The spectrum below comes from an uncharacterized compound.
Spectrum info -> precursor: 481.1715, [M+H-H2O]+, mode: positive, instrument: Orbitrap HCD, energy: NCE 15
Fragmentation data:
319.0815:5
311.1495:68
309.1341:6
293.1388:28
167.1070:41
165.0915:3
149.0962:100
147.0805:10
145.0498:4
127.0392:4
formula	C23H30O12
name	cypellocarpin A
smiles	CC(C)(O)C1CC=C(C(=O)OCC2OC(Oc3cc(C(=O)O)cc(O)c3O)C(O)C(O)C2O)CC1
main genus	Eucalyptus
